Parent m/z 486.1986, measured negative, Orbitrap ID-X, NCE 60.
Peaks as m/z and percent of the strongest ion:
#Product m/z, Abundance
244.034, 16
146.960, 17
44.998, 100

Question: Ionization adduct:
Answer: [M+HCOO]-
Question: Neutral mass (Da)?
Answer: 441.1999
Question: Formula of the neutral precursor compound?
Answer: C23H28FN5OS
Question: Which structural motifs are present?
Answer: amide, tertiary amine, benzene ring, pyridine, piperidine, thiazole, aryl fluoride
Question: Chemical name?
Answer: N-[3-(DIMETHYLAMINO)PROPYL]-1-[5-(2-FLUOROPHENYL)-[1,3]THIAZOLO[5,4-B]PYRIDIN-2-YL]PIPERIDINE-4-CARBOXAMIDE
Question: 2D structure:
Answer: CN(C)CCCNC(=O)C1CCN(c2nc3ccc(-c4ccccc4F)nc3s2)CC1
